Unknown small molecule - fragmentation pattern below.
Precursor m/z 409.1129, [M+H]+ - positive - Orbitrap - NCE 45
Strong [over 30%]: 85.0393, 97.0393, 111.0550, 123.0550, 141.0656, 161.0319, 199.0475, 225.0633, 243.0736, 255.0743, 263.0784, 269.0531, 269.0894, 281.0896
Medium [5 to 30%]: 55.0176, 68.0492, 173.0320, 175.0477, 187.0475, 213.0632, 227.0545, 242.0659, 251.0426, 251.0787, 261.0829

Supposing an [M+H]+ ion, M works out to 409.1129 - 1.0073 = 408.1056 Da.
Accurate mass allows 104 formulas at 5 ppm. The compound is C18H15F3N4O4 (+2.7 ppm, 12 rings plus double bonds).
Fragment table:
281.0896 C14H12F3N2O+, loss of C4H4N2O3
269.0531 C12H8F3N2O2+, loss of C6H8N2O2
255.0743 C12H10F3N2O+, loss of C6H6N2O3
243.0736 C11H10F3N2O+, loss of C7H6N2O3
225.0633 C11H8F3N2+, loss of C7H8N2O4
141.0656 C6H9N2O2+, loss of C12H7F3N2O2
123.0550 C6H7N2O+, loss of C12H9F3N2O3
111.0550 C5H7N2O+, loss of C13H9F3N2O3
97.0393 C4H5N2O+, loss of C14H11F3N2O3
Rough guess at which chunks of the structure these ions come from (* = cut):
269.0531 *C(=O)N(*)c1cc(F)c(N2C=CC(=O)CC2)c(F)c1F
255.0743 *CN(*)c1cc(F)c(N2C=CC(=O)CC2)c(F)c1F
243.0736 *N(*)c1cc(F)c(N2C=CC(=O)CC2)c(F)c1F
141.0656 *CC(CNc1ccon1)O*
Matched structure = Contezolid, C18H15F3N4O4, O=C1C=CN(c2c(F)cc(N3CC(CNc4ccon4)OC3=O)c(F)c2F)CC1
